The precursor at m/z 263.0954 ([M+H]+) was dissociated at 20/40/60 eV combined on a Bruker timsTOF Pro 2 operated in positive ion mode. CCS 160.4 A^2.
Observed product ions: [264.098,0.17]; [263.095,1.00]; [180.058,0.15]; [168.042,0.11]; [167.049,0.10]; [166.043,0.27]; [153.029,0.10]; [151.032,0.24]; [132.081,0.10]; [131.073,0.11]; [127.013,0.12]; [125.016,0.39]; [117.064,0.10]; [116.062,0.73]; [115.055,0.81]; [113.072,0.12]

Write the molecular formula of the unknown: C14H15ClN2O. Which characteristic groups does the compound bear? secondary amine; benzene ring; aryl chloride. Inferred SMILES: Cc1cc(CNC2(c3ccc(Cl)cc3)CC2)no1.
